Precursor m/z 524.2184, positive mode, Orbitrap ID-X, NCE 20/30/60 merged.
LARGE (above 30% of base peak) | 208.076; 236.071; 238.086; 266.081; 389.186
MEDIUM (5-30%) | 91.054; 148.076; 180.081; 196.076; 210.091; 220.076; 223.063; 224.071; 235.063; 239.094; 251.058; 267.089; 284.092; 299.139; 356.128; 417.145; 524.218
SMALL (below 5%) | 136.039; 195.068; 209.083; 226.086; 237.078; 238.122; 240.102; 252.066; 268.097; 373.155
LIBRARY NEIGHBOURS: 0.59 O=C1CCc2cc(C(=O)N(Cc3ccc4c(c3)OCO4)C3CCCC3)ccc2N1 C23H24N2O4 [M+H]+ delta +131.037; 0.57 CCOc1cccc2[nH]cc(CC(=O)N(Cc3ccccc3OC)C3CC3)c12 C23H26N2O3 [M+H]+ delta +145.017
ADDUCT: [M+H]+
FORMULA: C31H29N3O5
CLASS: Diazanaphthalenes / Benzodiazines
SMILES: COc1ccc(C2Nc3cccc(O)c3C(=O)N2Cc2ccccc2)cc1COc1ccc(NC(C)=O)cc1
